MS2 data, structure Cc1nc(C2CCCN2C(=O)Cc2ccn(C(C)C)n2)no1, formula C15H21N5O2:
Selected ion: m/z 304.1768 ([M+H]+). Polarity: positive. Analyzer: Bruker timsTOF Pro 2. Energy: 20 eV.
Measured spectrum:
Product m/z | Int.
70.0655 | 18
123.0923 | 12
151.0873 | 28
154.0981 | 69
220.1455 | 2
304.1778 | 100
CCS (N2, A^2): 173.9
